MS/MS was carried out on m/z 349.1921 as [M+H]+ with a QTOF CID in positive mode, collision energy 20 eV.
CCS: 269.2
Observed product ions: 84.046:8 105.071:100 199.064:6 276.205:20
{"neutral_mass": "348.1838", "formula": "C22H24N2O2", "name": "1-benzoyl-2-(3-benzylazetidine-1-carbonyl)pyrrolidine", "smiles": "C1(C(=O)N2CC(Cc3ccccc3)C2)CCCN1C(=O)c1ccccc1"}
